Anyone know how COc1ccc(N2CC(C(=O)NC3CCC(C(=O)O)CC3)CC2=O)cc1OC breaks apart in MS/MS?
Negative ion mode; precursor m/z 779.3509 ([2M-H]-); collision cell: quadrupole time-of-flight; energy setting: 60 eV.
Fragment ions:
Mz = { 98.024, 125.061, 150.057, 180.104, 224.092, 238.109, 263.103, 389.172 };
h = { 69, 29, 7, 15, 12, 12, 2, 100 };
annotation = ["C4H4NO2-", "C7H9O2-", "C8H8NO2-", "C10H14NO2-", "C11H14NO4-", "C12H16NO4-", "C13H15N2O4-", "C20H25N2O6-"]
CCS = 279.9
